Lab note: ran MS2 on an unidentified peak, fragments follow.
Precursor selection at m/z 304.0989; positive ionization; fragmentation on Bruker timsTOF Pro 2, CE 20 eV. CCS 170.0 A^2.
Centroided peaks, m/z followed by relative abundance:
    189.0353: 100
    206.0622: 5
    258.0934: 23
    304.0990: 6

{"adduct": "[M+H]+", "formula": "C16H14FNO4", "smiles": "O=C(NC(C(=O)O)C1CC1)c1ccc(-c2ccc(F)cc2)o1", "name": "2-cyclopropyl-2-{[5-(4-fluorophenyl)furan-2-yl]formamido}acetic acid"}
